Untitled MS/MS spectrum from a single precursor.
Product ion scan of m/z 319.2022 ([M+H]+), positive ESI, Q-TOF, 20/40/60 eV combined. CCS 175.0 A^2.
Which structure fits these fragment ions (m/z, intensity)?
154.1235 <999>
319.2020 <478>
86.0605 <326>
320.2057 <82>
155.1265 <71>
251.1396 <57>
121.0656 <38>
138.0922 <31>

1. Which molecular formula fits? C18H26N2O3
2. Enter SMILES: O=C(NCCc1cccc(O)c1)C1COCCN1C1CCCC1
